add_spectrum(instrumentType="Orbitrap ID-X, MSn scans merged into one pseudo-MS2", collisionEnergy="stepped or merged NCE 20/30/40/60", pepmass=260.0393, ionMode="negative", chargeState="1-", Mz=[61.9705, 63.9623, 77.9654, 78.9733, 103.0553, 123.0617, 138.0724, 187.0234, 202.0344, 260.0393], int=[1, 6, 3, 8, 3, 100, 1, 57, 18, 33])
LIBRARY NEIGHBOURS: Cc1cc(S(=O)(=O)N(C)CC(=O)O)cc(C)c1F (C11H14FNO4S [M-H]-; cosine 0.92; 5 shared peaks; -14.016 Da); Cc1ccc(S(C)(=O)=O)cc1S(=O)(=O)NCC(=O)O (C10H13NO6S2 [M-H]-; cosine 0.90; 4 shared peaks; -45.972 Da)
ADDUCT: [M-H]-
FORMULA: C10H12FNO4S
FRAGMENTS: 202.0344 C8H9FNO2S-; 187.0234 C8H8FO2S-; 123.0617 C8H8F-
RDBE: 5
SMILES: Cc1cc(F)cc(C)c1S(=O)(=O)NCC(=O)O
